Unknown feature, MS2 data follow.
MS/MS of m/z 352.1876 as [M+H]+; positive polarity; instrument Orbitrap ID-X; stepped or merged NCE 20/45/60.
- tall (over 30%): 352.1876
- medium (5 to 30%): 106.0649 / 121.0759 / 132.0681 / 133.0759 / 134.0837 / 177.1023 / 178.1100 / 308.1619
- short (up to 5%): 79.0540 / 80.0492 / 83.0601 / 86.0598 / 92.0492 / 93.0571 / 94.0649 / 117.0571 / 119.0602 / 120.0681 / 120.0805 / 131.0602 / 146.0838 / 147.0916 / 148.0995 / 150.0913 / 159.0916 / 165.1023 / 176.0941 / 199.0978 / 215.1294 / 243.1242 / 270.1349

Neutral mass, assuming [M+H]+: 352.1876 - 1.0073 = 351.1803 Da.
Accurate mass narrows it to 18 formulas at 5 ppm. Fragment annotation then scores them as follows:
C18H21N7O -1.2 ppm, 100%
C17H25N3O5 +2.6 ppm, 95%
C15H22FN7O2 -4.5 ppm, 93%
The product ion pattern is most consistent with C18H21N7O (mass error -1.2 ppm, RDBE 12).
MS2 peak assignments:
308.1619 C16H18N7+, loss of C2H4O
177.1023 C10H13N2O+, loss of C8H9N5
134.0837 C8H10N2+, loss of C10H12N5O
133.0759 C8H9N2+, loss of C10H13N5O
132.0681 C8H8N2+, loss of C10H14N5O
Fragment-to-structure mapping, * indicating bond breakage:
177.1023 *Cc1ccnc(N2CCOCC2)c1
The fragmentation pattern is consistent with Cc1cnn(-c2cc(NCc3ccnc(N4CCOCC4)c3)ncn2)c1, formula C18H21N7O.
